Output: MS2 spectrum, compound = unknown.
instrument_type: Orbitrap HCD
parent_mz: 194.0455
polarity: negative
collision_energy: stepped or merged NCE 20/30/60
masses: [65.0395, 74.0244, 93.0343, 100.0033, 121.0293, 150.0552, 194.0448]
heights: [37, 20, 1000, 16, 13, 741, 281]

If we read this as [M-H]-, the neutral should be 194.0455 + 1.0073 = 195.0528 Da.
Formula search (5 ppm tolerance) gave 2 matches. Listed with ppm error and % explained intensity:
C7H11F2NOS -0.8 ppm, 58%
C9H9NO4 -2.0 ppm, 59%
The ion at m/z 74.0244 discriminates the candidates: C9H9NO4 gives C2H4NO2-, while C7H11F2NOS offers no subformula.
Top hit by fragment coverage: C9H9NO4 [-2.0 ppm, RDBE 6]
Going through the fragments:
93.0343 C6H5O-, loss of C3H3NO3
65.0395 C5H5-, loss of C4H3NO4
Fragment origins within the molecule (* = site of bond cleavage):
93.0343 *c1ccccc1O
Q: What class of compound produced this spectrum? Carboxylic acids and derivatives
Answer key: Salicyluric acid (C9H9NO4); SMILES O=C(O)CNC(=O)c1ccccc1O
